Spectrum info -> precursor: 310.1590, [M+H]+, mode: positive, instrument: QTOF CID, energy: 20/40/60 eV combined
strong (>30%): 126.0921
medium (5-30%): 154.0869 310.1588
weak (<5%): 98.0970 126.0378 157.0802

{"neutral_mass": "309.1511", "formula": "C15H23N3O2S", "fragments": "154.0869 C8H12NO2+; 126.0921 C7H12NO+; 126.0378 C6H8NS+; 98.0970 C6H12N+", "smiles": "C1CCN(C(CC)C(=O)N(C)CCc2ncc(C)s2)C1=O", "name": "N-methyl-N-[2-(5-methyl-1,3-thiazol-2-yl)ethyl]-2-(2-oxopyrrolidin-1-yl)butanamide"}
